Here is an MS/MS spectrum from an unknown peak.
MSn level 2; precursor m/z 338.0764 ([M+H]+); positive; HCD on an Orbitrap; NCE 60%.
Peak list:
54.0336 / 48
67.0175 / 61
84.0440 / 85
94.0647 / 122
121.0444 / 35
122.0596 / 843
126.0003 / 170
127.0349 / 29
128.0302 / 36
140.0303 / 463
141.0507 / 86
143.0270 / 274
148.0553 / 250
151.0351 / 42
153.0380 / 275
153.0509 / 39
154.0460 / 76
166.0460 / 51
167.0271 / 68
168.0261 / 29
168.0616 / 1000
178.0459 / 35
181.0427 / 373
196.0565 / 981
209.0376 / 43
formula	C15H13F2N3O2S
smiles	Cc1cc(=O)n2c(n1)SCC2CC(=O)Nc1ccc(F)c(F)c1
